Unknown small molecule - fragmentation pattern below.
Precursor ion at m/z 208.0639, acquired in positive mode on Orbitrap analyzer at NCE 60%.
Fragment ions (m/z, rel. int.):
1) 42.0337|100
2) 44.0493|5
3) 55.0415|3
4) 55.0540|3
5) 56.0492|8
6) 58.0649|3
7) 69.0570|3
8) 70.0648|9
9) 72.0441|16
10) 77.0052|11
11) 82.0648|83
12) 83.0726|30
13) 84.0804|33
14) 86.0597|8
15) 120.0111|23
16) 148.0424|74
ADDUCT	[M+H]+
FORMULA	C7H13NO4S
SMILES	O=S1(=O)CCN(C)C(CC(=O)O)C1
